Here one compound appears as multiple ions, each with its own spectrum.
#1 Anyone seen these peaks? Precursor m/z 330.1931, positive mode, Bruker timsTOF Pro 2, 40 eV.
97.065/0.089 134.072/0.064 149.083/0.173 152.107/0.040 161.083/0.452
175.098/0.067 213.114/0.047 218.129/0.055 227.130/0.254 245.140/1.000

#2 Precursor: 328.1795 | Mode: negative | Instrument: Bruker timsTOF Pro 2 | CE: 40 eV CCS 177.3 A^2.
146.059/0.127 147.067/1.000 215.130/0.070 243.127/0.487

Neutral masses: 329.1858 from 330.1931 as [M+H]+, 329.1868 from 328.1795 as [M-H]-.
formula	C17H23N5O2
fragments	from the [M-H]- precursor, 243.127 C13H15N4O-; 215.130 C12H15N4-; 147.067 C7H7N4-
smiles	Cc1nnc(N2CCC(C(O)C(=O)NC3CC3)CC2)c(C#N)c1C
